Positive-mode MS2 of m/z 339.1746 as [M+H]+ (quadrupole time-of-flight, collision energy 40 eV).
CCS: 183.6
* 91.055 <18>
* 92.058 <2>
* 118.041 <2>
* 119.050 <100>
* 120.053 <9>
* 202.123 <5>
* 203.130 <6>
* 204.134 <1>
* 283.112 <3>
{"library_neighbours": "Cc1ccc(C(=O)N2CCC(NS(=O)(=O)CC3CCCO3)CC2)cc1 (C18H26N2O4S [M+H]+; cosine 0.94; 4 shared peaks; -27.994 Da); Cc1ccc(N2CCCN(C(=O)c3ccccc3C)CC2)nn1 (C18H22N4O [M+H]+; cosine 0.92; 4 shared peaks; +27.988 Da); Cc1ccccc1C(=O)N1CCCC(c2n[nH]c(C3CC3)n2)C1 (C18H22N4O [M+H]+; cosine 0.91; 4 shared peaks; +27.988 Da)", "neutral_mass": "338.1664", "formula": "C17H26N2O3S", "smiles": "CC(C)(C)NS(=O)(=O)Cc1cccc(C(=O)N2CCCCC2)c1"}
